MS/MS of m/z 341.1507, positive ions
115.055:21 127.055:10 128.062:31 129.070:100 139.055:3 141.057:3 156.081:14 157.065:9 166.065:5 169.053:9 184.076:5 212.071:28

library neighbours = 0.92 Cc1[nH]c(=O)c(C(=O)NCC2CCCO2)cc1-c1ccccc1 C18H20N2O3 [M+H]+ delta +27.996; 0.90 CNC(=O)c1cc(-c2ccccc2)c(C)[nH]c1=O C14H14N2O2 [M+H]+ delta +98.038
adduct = [M+H]+
candidate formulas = C19H20N2O4 (+3.3 ppm), C9H18F6N6O (-3.5 ppm), C17H22F2N2OS (+3.9 ppm), C19H21ClN4 (-6.0 ppm), C19H23ClF2O (+8.4 ppm); 61 CHNOPSFCl formulas within 10 ppm
formula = C19H20N2O4
fragments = 212.071 C13H10NO2+, 184.076 C12H10NO+, 169.053 C11H7NO+, 166.065 C12H8N+, 156.081 C11H10N+
smiles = Cc1[nH]c(=O)c(C(=O)N2CCCC(C(=O)O)C2)cc1-c1ccccc1
instrument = Bruker timsTOF Pro 2
collision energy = 60 eV
ccs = 179.7
